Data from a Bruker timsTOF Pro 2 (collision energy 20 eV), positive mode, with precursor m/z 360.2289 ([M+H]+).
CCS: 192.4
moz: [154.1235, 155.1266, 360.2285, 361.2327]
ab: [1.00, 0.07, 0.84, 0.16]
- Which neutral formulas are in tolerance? C20H29N3O3 (+2.0 ppm), C14H30N7O2P (+4.9 ppm), C13H26FN9O2 (+6.3 ppm), C18H28F3N3O (+8.8 ppm), C25H29NO (-9.2 ppm); 28 CHNOPSFCl formulas within 10 ppm
- Formula: C20H29N3O3
- Fragment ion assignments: 154.1235 C9H16NO+
- Output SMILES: O=C(C1COCCN1C1CCCC1)N1CCN(c2ccc(O)cc2)CC1
